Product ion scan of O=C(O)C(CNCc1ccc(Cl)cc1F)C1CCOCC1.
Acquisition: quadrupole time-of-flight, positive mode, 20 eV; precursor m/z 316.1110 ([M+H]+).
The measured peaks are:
strong (>30%): 316.1115 [C15H20ClFNO3+] 172.0331 [C8H8ClFN+] 143.0064 [C7H5ClF+]
medium (5-30%): 157.0863 [C8H13O3+]
weak (<5%): 127.0762 [C7H11O2+]
CCS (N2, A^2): 170.1
